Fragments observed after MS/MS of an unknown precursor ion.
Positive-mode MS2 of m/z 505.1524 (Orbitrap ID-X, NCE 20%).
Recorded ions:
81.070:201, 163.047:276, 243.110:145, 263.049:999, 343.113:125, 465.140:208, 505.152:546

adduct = [M+H]+
neutral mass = 504.1443
precursor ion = C24H24F3N4O3S+
fragments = 465.140 C24H22FN4O3S+, 263.049 C12H11N2O3S+, 243.110 C12H14F3N2+, 163.047 C6H6F3N2+, 81.070 C6H9+
formula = C24H23F3N4O3S
rdbe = 14
groups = amide, sulfone, benzene ring, pyridine, trifluoromethyl
name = CCR6 inhibitor 1
smiles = NC(=O)c1cc(-c2ccc(S(=O)(=O)C3CCC(Nc4ccc(C(F)(F)F)cn4)CC3)cc2)ccn1
